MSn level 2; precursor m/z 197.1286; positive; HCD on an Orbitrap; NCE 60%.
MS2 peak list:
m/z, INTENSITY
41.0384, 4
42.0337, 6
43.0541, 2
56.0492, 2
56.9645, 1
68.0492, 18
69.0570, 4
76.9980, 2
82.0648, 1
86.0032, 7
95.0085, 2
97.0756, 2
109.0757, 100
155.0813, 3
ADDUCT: [M+H]+
FORMULA: C10H16N2O2
GROUPS: carboxylic acid, pyrazole
SMILES: Cc1nn(C(C)C)c(C)c1CC(=O)O
